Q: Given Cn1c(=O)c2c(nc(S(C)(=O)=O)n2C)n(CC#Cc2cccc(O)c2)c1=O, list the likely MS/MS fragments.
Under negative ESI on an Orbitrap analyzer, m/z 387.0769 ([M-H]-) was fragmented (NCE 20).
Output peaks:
HIGH, > 30 %: 323.1139 257.0345 [C8H9N4O4S-] 193.0728 [C8H9N4O2-]
MID, 5–30 %: 387.0758 [C17H15N4O5S-] 192.0653 [C8H8N4O2-]
LOW, ≤ 5 %: 266.0913
